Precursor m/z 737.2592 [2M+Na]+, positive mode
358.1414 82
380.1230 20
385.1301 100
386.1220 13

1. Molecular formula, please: C18H20ClN5O
2. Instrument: Bruker timsTOF Pro 2
3. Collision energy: 20 eV
4. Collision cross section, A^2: 248.4
